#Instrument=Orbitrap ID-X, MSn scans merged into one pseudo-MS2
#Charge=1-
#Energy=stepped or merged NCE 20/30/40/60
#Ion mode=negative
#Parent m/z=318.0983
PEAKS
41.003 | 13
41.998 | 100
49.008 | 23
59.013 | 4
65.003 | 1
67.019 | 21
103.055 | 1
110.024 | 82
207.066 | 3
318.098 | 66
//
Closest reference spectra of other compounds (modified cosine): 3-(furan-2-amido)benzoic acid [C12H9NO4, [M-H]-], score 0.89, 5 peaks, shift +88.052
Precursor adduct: [M-H]-
What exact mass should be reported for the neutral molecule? 319.1056
Determine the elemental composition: C16H17NO6
What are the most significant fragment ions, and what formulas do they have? 207.066 C11H11O4-; 110.024 C5H4NO2-; 67.019 C4H3O-; 59.013 C2H3O2-; 49.008 C4H-; 41.998 CNO-; 41.003 C2HO-
Which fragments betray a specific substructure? 59.013 = acetate or sugar cross-ring ion, 41.998 = cyanate
SMILES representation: COc1ccc(C(CC(=O)O)NC(=O)c2ccco2)cc1OC
